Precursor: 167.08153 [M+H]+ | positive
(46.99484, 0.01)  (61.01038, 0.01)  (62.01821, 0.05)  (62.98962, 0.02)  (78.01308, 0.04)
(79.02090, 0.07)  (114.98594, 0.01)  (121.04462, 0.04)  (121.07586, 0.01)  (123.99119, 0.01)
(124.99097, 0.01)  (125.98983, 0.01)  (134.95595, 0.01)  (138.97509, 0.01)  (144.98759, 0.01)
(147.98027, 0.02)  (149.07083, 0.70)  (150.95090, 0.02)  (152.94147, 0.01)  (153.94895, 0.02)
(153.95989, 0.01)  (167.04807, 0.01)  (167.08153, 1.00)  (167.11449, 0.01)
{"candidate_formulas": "C8H10N2O2 (+0.2 ppm)", "formula": "C8H10N2O2", "precursor_ion": "C8H11N2O2+", "smiles": "O=C(O)c1cc2n(n1)CCCC2", "instrument": "Orbitrap ID-X", "collision_energy": "20% (normalized)"}
